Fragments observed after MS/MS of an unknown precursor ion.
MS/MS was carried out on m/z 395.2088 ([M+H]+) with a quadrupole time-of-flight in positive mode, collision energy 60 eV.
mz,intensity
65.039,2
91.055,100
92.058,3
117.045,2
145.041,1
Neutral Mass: 394.2005
Precursor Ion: C22H27N4O3+
Diagnostic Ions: 91.055 = benzyl/tropylium
Formula: C22H26N4O3
Smiles: Cc1ncc(C(=O)NCC2(CO)COCC(C)N2Cc2ccccc2)cc1C#N
